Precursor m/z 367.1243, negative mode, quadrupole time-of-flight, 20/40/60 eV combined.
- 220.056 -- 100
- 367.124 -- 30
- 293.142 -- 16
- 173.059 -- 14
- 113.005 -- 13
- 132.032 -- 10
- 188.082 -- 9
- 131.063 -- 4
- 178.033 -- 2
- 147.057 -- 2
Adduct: [M-H]-
Formula: C19H20N4O2S
Fragments: 220.056 C10H10N3OS-; 188.082 C10H10N3O-
Smiles: COc1ccc(-n2c(C)nnc2SCC(=O)Nc2ccc(C)cc2)cc1
Name: 2-{[4-(4-methoxyphenyl)-5-methyl-4H-1,2,4-triazol-3-yl]sulfanyl}-N-(4-methylphenyl)acetamide
